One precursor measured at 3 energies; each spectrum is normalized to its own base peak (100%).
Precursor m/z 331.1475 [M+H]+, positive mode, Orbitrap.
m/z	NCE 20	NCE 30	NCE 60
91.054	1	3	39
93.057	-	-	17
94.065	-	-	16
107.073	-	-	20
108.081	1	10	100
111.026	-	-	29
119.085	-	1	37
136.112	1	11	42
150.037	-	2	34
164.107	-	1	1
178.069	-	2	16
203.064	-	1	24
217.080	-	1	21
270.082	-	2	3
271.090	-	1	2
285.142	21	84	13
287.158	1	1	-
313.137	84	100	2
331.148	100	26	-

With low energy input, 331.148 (C18H23N2O2S+) is the prominent product ion; with high energy input, 108.081 (C7H10N+) is.
Formula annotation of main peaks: 313.137 C18H21N2OS+; 285.142 C17H21N2S+; 217.080 C12H13N2S+; 203.064 C11H11N2S+; 178.069 C10H12NS+; 150.037 C8H8NS+; 108.081 C7H10N+; 107.073 C7H9N+
Neutral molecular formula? C18H22N2O2S
Give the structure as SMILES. CCCC1CC(C)(c2csc(Nc3ccc(C)cc3)n2)OC1=O
